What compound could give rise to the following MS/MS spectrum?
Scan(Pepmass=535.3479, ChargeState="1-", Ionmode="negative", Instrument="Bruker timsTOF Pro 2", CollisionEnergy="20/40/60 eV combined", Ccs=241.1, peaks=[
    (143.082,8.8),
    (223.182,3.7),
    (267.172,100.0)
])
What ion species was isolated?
[2M-H]-
Main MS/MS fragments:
267.172 C14H23N2O3-, 223.182 C13H23N2O-, 143.082 C6H11N2O2-
Anyone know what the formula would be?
C14H24N2O3
What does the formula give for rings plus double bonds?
4
Which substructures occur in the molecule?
carboxylic acid, amide, tertiary amine, piperazine
Resolved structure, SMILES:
O=C(O)CN1CCN(C(=O)CCC2CCCC2)CC1
